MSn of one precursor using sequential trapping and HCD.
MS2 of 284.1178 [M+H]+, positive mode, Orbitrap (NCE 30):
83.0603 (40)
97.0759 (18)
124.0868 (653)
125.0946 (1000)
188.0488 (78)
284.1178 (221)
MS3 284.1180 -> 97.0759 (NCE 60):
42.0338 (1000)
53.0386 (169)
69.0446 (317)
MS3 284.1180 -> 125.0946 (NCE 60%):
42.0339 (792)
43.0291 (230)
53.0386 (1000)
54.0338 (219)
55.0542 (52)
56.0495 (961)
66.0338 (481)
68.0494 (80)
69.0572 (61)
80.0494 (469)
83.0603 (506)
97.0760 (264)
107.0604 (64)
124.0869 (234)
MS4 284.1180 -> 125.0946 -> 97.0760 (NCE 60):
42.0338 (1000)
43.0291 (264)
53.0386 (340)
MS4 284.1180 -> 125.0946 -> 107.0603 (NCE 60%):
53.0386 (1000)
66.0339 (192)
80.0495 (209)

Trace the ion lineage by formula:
C11H18N5O2S+ -(C6H9N3O2S)-> C5H9N2+
C11H18N5O2S+ -(C5H7N2O2S)-> C6H11N3+ -(CH2N)-> C5H9N2+
C11H18N5O2S+ -(C5H7N2O2S)-> C6H11N3+ -(H4N)-> C6H7N2+
1. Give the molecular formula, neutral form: C11H17N5O2S
2. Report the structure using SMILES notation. O=S(=O)(Nc1c(C)c(C)nn1C)c1cnn(CC)c1
